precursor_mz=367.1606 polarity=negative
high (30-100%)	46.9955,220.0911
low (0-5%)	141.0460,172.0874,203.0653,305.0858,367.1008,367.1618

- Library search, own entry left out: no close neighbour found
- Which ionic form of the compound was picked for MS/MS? [M-H]-
- Neutral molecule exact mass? 368.1671
- Neutral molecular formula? C20H24N4OS
- Ion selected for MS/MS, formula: C20H23N4OS-
- Structure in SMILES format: CSCCC(NC(=O)NCCc1ccccc1)c1nc2ccccc2[nH]1
- Which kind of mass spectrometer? Orbitrap ID-X
- Collision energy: merged NCE 20/30/60
